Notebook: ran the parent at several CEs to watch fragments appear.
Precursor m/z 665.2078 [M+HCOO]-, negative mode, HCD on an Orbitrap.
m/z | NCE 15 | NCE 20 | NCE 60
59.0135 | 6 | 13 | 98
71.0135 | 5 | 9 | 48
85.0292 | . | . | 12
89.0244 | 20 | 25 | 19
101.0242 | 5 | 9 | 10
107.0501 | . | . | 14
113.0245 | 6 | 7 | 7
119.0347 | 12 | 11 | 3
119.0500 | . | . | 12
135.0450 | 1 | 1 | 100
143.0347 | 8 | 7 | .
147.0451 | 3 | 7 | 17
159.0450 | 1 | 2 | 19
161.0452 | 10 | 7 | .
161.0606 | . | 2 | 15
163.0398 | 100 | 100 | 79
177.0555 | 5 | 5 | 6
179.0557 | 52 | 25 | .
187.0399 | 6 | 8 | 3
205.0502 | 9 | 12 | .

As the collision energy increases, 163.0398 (C9H7O3-) gives way to 135.0450 (C8H7O2-) as the dominant ion.
1. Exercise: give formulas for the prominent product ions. 205.0502 C11H9O4-, 179.0557 C6H11O6-, 163.0398 C9H7O3-, 161.0606 C10H9O2-, 161.0452 C6H9O5-, 159.0450 C10H7O2-, 147.0451 C9H7O2-, 135.0450 C8H7O2-
2. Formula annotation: C30H36O14
3. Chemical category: Lipids and lipid-like molecules > Prenol lipids > Terpene glycosides
4. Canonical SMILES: CC1=CC(=O)C2(OC3OC(C)C(O)C(O)C3OC(=O)C=Cc3ccccc3)C=COC(OC3OC(CO)C(O)C(O)C3O)C12
